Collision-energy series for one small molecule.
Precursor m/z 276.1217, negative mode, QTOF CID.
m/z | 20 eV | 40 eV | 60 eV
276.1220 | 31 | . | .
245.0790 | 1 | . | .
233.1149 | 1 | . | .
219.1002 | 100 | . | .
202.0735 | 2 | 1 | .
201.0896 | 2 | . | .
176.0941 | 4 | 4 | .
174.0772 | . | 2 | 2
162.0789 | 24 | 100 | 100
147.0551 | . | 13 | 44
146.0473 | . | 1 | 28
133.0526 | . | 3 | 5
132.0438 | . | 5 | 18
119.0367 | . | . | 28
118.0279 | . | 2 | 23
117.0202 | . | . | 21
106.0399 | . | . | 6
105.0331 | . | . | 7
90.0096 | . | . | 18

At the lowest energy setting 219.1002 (C9H11N6O-) is the base peak; at the highest, 162.0789 (C7H8N5-) is.
Question: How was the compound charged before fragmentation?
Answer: [M-H]-
Question: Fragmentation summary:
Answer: 219.1002 C9H11N6O-, 162.0789 C7H8N5-, 146.0473 C6H4N5-, 119.0367 C5H3N4-, 117.0202 C5HN4-
Question: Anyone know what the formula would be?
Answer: C11H15N7O2
Question: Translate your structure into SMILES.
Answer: CNC(=O)NC(=O)Cn1cnc2c(N(C)C)ncnc21
